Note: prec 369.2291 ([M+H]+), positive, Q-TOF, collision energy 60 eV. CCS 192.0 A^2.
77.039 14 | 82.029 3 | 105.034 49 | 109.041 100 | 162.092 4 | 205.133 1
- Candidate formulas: C13H30ClFN8O (+0.8 ppm), C21H28N4O2 (+1.6 ppm), C17H36O6S (-3.9 ppm); 41 CHNOPSFCl formulas within 10 ppm
- Provide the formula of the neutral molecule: C21H28N4O2
- what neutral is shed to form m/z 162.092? C11H17N3O
- Any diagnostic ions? 105.034 = benzoyl; 77.039 = phenyl
- Calc. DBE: 10
- Substructures: amide; benzene ring; pyrazole
- Resolved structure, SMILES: Cc1nn(C(C)(C)C)cc1C(=O)N1CCCN(C(=O)c2ccccc2)CC1
